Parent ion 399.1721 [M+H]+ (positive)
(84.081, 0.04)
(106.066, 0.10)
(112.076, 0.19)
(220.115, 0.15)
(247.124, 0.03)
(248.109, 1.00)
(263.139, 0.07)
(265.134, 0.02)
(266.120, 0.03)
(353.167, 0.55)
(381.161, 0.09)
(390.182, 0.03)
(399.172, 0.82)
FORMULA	C22H23FN2O4
FRAGMENTS	353.167 C21H22FN2O2+; 248.109 C14H15FNO2+; 220.115 C13H15FNO+; 112.076 C6H10NO+; 106.066 C7H8N+
NAME	(2S)-2-({1-[2-(4-fluorophenyl)acetyl]piperidin-3-yl}formamido)-2-phenylacetic acid
SMILES	O=C(NC(C(=O)O)c1ccccc1)C1CCCN(C(=O)Cc2ccc(F)cc2)C1
INSTRUMENT	Bruker timsTOF Pro 2
COLLISION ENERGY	20 eV
CCS	192.9
